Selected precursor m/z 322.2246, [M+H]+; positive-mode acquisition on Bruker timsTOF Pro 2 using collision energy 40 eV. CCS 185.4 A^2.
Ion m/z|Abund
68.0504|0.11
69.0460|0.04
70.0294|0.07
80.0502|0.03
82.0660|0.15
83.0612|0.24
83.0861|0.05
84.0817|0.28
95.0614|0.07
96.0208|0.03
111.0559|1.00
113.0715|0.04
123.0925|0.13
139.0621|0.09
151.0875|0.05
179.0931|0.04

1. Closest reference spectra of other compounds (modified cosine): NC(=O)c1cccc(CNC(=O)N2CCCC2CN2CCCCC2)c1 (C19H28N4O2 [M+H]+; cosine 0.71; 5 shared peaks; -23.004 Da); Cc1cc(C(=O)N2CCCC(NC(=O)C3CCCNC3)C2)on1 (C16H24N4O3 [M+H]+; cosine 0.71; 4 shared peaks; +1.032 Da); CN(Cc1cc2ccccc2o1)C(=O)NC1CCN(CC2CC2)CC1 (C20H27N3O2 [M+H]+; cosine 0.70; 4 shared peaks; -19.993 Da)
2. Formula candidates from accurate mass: C13H28FN5O3 (-0.9 ppm), C16H27N5O2 (+2.6 ppm), C15H32ClN3O2 (-3.1 ppm), C13H31N5O2S (-7.9 ppm), C11H25F2N9 (-8.6 ppm); 10 CHNOPSFCl formulas within 10 ppm
3. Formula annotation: C16H27N5O2
4. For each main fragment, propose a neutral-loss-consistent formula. 139.0621 C5H7N4O+; 84.0817 C5H10N+; 82.0660 C5H8N+; 70.0294 C3H4NO+; 68.0504 C4H6N+
5. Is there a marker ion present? 84.0817 = tetrahydropyridinium (piperidine type)
6. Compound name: 2-{4-[4-(cyclopentylmethoxy)piperidine-1-carbonyl]-1H-1,2,3-triazol-1-yl}ethan-1-amine
7. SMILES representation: NCCn1cc(C(=O)N2CCC(OCC3CCCC3)CC2)nn1
